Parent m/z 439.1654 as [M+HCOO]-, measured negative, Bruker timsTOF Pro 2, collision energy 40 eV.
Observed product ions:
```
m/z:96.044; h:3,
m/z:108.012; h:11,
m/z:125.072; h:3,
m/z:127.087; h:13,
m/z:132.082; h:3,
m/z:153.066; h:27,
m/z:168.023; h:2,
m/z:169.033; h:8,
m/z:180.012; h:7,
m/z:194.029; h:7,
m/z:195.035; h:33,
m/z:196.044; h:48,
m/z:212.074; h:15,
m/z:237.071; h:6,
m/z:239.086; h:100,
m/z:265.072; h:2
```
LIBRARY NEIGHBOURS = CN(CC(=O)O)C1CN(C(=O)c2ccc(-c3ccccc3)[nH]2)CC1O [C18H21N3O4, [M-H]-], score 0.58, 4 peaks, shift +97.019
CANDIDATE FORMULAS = C18H26N4O4S (-0.7 ppm), C19H27FN4S2 (+2.7 ppm), C18H24ClFN6O (-3.1 ppm), C19H22N8S (-4.1 ppm); 110 CHNOPSFCl formulas within 10 ppm
FORMULA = C18H26N4O4S
PRECURSOR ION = C19H27N4O6S-
FRAGMENTS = 239.086 C11H15N2O2S-; 212.074 C10H14NO2S-; 196.044 C9H10NO2S-; 153.066 C7H9N2O2-; 127.087 C6H11N2O-
GROUPS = lactam; sulfonamide; urea; benzene ring
SMILES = CN(C)S(=O)(=O)c1cccc2c1CCN(C(=O)NCC1(C)CCC(=O)N1)C2
